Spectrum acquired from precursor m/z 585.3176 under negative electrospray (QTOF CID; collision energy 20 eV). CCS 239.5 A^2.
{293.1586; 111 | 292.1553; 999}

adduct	[2M-H]-
formula	C16H23NO4
fragments	292.1553 C16H22NO4-
